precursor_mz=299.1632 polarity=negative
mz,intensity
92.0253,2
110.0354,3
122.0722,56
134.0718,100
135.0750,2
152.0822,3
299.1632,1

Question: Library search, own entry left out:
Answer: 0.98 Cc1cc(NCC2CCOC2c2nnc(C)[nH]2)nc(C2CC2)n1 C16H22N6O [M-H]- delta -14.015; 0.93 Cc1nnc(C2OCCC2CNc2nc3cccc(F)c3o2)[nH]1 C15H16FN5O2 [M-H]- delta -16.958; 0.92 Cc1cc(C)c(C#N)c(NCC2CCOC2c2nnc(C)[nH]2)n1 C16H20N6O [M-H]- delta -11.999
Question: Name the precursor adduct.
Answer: [M-H]-
Question: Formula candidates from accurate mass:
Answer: C15H20N6O (+2.1 ppm), C14H25ClN4O (-4.0 ppm), C10H26FN4O3P (-7.3 ppm), C12H24N6OS (-9.2 ppm), C8H25N6O4P (+9.9 ppm); 23 CHNOPSFCl formulas within 10 ppm
Question: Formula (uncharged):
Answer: C15H20N6O
Question: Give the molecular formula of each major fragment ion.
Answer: 134.0718 C7H8N3-; 122.0722 C6H8N3-; 110.0354 C4H4N3O-
Question: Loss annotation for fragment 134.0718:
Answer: C8H11N3O
Question: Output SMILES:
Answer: Cc1nnc(C2OCCC2CNc2ccnc(C3CC3)n2)[nH]1
Question: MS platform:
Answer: Bruker timsTOF Pro 2
Question: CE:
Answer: 40 eV
Question: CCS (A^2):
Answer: 177.4
